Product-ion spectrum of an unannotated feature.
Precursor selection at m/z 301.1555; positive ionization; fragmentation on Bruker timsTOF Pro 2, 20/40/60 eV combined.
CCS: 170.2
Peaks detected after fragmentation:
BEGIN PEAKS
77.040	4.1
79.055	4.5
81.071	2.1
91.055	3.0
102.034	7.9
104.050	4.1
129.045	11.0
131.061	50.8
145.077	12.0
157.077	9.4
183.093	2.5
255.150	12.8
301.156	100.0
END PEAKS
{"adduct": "[M+H]+", "neutral_mass": "300.1474", "precursor_ion": "C17H21N2O3+", "fragments": "255.150 C16H19N2O+; 157.077 C10H9N2+; 145.077 C9H9N2+; 131.061 C8H7N2+; 129.045 C8H5N2+; 102.034 C7H4N+; 79.055 C6H7+; 77.040 C6H5+", "neutral_losses": "CH2O2 (formic acid (or H2O + CO)) to 255.150", "diagnostic_ions": "77.040 = phenyl", "formula": "C17H20N2O3", "rdbe": "9", "groups": "carboxylic acid; aniline nitrogen; nitrile; benzene ring; piperidine", "smiles": "C1CC(C(=O)O)OC1C1CCN(c2ccc(C#N)cc2)CC1"}
